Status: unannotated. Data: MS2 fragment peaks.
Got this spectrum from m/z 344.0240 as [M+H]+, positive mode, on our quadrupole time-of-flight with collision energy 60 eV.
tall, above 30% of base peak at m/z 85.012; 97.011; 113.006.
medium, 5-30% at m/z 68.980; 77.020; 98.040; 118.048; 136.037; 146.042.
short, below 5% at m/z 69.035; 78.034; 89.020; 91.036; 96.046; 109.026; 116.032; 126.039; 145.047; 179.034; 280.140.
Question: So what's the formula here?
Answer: C11H12F3NO4S2
Question: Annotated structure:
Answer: Cc1ccc(S(=O)(=O)N2CCC(C(=O)O)(C(F)(F)F)C2)s1
